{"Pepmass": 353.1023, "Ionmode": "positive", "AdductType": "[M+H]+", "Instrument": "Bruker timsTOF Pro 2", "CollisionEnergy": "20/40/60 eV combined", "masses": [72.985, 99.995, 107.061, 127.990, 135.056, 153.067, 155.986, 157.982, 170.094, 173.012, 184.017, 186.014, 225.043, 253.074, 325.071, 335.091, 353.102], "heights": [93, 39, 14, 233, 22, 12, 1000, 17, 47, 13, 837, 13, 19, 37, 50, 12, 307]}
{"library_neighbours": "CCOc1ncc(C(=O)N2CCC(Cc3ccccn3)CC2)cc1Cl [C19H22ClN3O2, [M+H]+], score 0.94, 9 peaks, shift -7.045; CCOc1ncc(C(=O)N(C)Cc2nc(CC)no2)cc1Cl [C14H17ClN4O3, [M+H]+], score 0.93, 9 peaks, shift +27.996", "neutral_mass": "352.0938", "candidate_formulas": "C9H21FN2O9S (-0.4 ppm), C15H17ClN4O4 (+3.4 ppm), C18H15F3O4 (+7.9 ppm), C20H17ClN2O2 (-8.0 ppm), C14H14F2N6OS (+9.2 ppm); 117 CHNOPSFCl formulas within 10 ppm", "formula": "C15H17ClN4O4", "fragments": "184.017 C8H7ClNO2+, 155.986 C6H3ClNO2+, 127.990 C5H3ClNO+", "smiles": "CCOc1ncc(C(=O)NC2COCC2Oc2cn[nH]c2)cc1Cl"}
